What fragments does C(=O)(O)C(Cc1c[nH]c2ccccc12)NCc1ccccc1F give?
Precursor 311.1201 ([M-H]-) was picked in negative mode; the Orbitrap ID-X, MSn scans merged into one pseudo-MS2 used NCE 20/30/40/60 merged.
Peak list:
72.009 ... 0.54 = C2H2NO2-
107.050 ... 0.05
109.046 ... 0.27 = C7H6F-
116.051 ... 0.85 = C8H6N-
130.066 ... 0.04 = C9H8N-
134.061 ... 0.07 = C8H8NO-
142.066 ... 0.22 = C10H8N-
157.077 ... 0.12 = C10H9N2-
162.055 ... 0.07 = C9H8NO2-
186.055 ... 0.02 = C11H8NO2-
311.119 ... 1.00 = C18H16FN2O2-
